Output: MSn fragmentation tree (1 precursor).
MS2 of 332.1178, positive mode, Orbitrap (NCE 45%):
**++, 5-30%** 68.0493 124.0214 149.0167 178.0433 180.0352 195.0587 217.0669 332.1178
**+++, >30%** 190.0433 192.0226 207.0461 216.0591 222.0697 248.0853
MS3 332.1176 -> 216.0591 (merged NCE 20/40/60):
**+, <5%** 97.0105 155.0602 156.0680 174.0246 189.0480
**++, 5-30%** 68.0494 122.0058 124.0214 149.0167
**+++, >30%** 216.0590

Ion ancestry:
C15H18N5O2S+ -(C4H8N2O2)-> C11H10N3S+
adduct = [M+H]+
formula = C15H17N5O2S
smiles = COC1CC(c2nnc(C)o2)N(c2ncnc3sc(C)cc23)C1
